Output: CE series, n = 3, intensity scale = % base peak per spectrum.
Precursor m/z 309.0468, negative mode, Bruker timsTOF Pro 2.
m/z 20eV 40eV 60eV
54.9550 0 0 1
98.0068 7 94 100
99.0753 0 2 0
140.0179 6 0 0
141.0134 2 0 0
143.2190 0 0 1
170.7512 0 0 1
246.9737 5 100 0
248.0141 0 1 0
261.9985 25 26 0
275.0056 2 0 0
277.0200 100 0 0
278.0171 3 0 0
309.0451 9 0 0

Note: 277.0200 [C13H10ClN2OS-] is the top peak at low CE, replaced by 98.0068 [C4H4NS-] once the energy is high.
1. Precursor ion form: [M-H]-
2. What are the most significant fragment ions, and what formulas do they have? 277.0200 C13H10ClN2OS-, 261.9985 C12H7ClN2OS-, 246.9737 C11H4ClN2OS-, 98.0068 C4H4NS-
3. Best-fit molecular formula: C14H15ClN2O2S
4. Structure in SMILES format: Cc1nscc1C(=O)NC(COC)c1ccc(Cl)cc1
